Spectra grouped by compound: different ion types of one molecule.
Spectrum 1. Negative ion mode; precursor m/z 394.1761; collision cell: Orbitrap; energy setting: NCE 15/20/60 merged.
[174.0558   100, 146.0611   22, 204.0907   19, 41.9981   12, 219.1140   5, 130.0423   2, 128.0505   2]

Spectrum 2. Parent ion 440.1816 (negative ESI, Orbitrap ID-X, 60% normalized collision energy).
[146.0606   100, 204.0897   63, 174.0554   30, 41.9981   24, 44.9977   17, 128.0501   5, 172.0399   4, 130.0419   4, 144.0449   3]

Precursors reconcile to 395.1834 from 394.1761 as [M-H]-; 395.1834 from 440.1816 as [M+HCOO]-.
Empirical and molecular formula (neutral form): C22H25N3O4. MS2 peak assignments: from the [M-H]- precursor, 219.1140 C12H15N2O2-; 204.0907 C11H12N2O2-; 174.0558 C10H8NO2-; 146.0611 C9H8NO-; 41.9981 CNO-. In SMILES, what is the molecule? COc1ccc(C(=O)N2CCCC2)cc1NC(=O)NC1c2ccccc2CC1O.
